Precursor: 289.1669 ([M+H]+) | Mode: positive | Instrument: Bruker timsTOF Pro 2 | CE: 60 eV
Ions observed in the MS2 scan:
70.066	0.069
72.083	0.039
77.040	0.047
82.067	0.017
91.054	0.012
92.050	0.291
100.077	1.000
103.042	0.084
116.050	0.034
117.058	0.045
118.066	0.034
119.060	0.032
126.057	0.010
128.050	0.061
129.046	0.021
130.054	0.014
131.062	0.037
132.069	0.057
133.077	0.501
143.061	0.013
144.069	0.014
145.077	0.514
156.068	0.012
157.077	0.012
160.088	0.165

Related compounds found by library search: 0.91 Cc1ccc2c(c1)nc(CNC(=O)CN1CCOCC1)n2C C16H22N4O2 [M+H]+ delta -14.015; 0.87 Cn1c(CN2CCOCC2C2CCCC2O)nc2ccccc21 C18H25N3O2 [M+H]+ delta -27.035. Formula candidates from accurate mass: C10H23F3N4S (+0.2 ppm), C12H21FN4O3 (-0.5 ppm), C15H20N4O2 (+3.5 ppm); 17 CHNOPSFCl formulas within 10 ppm. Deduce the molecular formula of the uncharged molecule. C15H20N4O2. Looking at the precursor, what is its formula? C15H21N4O2+. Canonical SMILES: Cn1c(CNC(=O)CN2CCOCC2)nc2ccccc21.
